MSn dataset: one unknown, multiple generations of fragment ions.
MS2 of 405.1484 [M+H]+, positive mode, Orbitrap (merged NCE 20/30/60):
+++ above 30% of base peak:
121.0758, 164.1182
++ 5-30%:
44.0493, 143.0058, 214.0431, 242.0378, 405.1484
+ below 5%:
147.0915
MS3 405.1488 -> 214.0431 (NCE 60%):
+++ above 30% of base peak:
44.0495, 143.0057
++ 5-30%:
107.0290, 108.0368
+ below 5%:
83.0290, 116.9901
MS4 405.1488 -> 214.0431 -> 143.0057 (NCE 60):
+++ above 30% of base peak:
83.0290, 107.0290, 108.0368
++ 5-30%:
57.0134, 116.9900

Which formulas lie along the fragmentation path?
C20H23ClFN4O2+ -(C10H13N3O)-> C10H10ClFNO+ -(C3H5NO)-> C7H5ClF+
Question: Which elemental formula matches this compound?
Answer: C20H22ClFN4O2
Question: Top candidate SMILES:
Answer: CC(NC(=O)Cc1c(F)cccc1Cl)C(=O)N1CCN(c2ccccn2)CC1
Question: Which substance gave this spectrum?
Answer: 2-(2-CHLORO-6-FLUOROPHENYL)-N-{1-OXO-1-[4-(PYRIDIN-2-YL)PIPERAZIN-1-YL]PROPAN-2-YL}ACETAMIDE
